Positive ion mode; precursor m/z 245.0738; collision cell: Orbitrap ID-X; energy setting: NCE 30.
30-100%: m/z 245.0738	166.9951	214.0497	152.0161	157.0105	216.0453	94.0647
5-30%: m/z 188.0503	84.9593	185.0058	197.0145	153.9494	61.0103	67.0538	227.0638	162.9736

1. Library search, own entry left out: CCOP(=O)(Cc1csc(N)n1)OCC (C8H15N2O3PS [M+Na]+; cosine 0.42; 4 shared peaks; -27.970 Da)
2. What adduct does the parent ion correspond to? [M+H-H2O]+
3. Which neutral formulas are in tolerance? C11H16FO4P (+0.2 ppm), C13H14N2O2S (-1.9 ppm), C6H17ClFN4O2P (+3.5 ppm), C21H10 (-4.4 ppm), C9H17ClF2O4 (-4.8 ppm); 18 CHNOPSFCl formulas within 5 ppm
4. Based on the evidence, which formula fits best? C13H14N2O2S
5. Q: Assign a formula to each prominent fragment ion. 227.0638 C13H11N2S+, 94.0647 C6H8N+, 67.0538 C5H7+
6. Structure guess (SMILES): OC(=O)C1CCCN(c2nc3ccccc3s2)C1
